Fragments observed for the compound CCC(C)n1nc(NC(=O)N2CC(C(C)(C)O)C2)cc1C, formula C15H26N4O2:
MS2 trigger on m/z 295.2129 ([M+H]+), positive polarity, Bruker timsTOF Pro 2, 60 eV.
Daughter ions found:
69.009 3
69.045 2
69.070 3
79.054 2
81.045 5
83.025 4
96.056 25
124.051 100
